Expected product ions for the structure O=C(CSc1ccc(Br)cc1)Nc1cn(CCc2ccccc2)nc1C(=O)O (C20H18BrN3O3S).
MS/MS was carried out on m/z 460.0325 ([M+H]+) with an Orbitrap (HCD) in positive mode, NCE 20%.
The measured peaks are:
105.070:0.07 [C8H9+],119.085:0.06,200.937:0.04 [C7H6BrS+],232.108:1.00 [C12H14N3O2+],244.109:0.02 [C13H14N3O2+],442.023:0.06 [C20H17BrN3O2S+]
